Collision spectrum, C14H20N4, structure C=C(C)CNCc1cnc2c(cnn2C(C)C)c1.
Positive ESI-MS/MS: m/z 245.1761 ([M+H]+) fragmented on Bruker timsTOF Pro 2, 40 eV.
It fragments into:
BEGIN PEAKS
77.0399; 11%
132.0559; 63% = C7H6N3+
134.0718; 100% = C7H8N3+
146.0728; 23% = C8H8N3+
157.0645; 20% = C9H7N3+
170.0713; 19% = C10H8N3+
171.0788; 10% = C10H9N3+
186.1042; 11% = C11H12N3+
END PEAKS
